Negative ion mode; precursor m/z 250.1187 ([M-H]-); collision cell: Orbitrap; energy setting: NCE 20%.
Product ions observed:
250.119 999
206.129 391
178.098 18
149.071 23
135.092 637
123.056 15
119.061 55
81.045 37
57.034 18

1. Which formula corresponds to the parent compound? C12H17N3O3
2. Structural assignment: CCN1C(=O)CCC(C(=O)O)C1c1nccn1C
